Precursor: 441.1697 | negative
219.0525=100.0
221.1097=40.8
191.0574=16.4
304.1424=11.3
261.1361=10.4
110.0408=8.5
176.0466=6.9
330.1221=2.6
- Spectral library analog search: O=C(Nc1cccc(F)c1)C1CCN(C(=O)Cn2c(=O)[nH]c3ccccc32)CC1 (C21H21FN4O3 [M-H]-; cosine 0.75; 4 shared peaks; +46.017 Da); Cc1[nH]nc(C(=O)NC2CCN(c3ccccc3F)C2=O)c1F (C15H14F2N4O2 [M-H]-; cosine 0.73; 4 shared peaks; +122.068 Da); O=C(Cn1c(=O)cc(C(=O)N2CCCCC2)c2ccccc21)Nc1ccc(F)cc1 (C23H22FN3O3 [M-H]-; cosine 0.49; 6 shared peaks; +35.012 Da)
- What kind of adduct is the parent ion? [M-H]-
- Formulas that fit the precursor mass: C21H23FN6O4 (+1.1 ppm), C19H36FO4PS2 (-1.6 ppm), C26H25F3O3 (+3.2 ppm), C16H32ClFN6OS2 (+4.1 ppm), C17H32Cl2N4O5 (+4.5 ppm); 101 CHNOPSFCl formulas within 5 ppm
- Which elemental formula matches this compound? C21H23FN6O4
- For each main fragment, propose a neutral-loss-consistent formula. 221.1097 C12H14FN2O-, 219.0525 C9H7N4O3-, 191.0574 C8H7N4O2-, 176.0466 C8H6N3O2-, 110.0408 C6H5FN-
- Annotation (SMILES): Cn1c(=O)[nH]c(=O)c2[nH]c(CCC(=O)N3CCC(C(=O)Nc4cccc(F)c4)CC3)nc21
- Which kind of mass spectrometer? Orbitrap ID-X
- Which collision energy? NCE 45%
